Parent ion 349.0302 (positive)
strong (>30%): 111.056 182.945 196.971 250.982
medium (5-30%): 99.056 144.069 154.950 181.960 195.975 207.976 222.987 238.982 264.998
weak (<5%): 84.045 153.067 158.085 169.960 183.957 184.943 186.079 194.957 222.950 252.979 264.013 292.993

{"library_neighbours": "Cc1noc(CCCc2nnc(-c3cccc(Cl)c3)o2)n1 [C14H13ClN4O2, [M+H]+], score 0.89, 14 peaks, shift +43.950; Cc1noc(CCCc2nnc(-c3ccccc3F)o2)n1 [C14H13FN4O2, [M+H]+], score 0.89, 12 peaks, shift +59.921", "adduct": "[M+H]+", "formula": "C14H13BrN4O2", "smiles": "Cc1noc(CCCc2nnc(-c3ccc(Br)cc3)o2)n1", "instrument": "Bruker timsTOF Pro 2", "collision_energy": "40 eV", "ccs": "175.0"}
